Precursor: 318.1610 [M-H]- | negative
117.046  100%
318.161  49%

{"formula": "C20H21N3O", "precursor_ion": "C20H20N3O-", "groups": "amide, benzene ring, imidazole", "smiles": "O=C(CCn1cnc2ccccc21)Nc1cccc2c1CCCC2", "instrument": "Bruker timsTOF Pro 2", "collision_energy": "20/40/60 eV combined", "ccs": "195.2"}
